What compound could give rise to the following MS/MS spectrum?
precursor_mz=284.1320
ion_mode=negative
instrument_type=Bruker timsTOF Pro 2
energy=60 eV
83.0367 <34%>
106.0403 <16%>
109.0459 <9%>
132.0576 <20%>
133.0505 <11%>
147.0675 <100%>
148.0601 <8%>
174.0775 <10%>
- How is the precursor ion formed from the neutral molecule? [M-H]-
- Which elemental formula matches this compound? C15H16FN5
- Molecular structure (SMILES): Cc1cc(NC(C)Cc2ccc(F)cc2)n2ncnc2n1
